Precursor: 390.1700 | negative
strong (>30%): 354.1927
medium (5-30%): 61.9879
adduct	[M+Cl]-
formula	C19H25N5O2
smiles	n1c(C2CC2)nc(C)c(C(=O)NC2CC(Cn3cccn3)CC2O)c1C
instrument	Orbitrap ID-X
collision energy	NCE 20%
